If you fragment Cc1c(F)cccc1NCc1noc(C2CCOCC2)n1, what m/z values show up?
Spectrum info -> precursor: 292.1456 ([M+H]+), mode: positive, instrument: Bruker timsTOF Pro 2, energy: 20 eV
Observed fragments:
> 180.0937 (100%)
> 292.1460 (77%)
> 163.0669 (11%)
> 85.0649 (7%)
> 277.1222 (5%)
> 181.0776 (4%)
> 151.0673 (2%)
